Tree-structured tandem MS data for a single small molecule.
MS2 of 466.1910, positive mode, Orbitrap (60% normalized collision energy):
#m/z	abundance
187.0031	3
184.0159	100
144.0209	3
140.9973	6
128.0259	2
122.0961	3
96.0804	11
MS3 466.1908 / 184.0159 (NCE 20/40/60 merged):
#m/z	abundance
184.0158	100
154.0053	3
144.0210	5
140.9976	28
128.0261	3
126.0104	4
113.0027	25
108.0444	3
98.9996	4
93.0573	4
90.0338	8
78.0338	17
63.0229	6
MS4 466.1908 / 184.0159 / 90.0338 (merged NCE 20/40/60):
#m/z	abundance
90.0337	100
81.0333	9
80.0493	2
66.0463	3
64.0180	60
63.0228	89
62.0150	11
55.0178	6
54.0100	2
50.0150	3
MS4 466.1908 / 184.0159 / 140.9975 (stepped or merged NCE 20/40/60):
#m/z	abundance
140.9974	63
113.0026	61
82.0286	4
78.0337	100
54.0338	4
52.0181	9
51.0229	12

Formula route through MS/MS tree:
C23H30ClFN3O4+, minus C15H23FN2O2 gives C8H7ClNO2+, minus C2H3ClO2 gives C6H4N+
C23H30ClFN3O4+, minus C15H23FN2O2 gives C8H7ClNO2+, minus C2H3O gives C6H4ClNO+
- Adduct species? [M+H]+
- Molecular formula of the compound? C23H29ClFN3O4
- Translate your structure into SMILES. COc1cc(N)c(Cl)cc1C(=O)NC1CCN(CCCOc2ccc(F)cc2)CC1OC
- Name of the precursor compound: cisapride
